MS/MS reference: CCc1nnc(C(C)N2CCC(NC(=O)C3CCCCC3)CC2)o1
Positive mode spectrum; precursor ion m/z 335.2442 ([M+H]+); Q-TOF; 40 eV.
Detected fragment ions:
mz,Abund
70.0667,2.7
83.0867,8.3
110.0972,4.2
127.1237,24.1
180.1389,14.6
194.1546,16.1
237.1971,100.0
Collision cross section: 188.5
